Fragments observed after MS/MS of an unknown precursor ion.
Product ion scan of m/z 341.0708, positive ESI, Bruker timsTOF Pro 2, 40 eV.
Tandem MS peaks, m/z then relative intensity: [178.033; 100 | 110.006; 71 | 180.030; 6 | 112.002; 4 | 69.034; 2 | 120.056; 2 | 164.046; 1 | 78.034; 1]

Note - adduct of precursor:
[M+H]+
Determine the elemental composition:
C16H12N4O3S
Index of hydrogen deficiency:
13
Detected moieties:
pyridine, thiophene
Identify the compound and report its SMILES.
Cc1oc(-c2cccs2)nc1Cn1c(-c2ccccn2)noc1=O
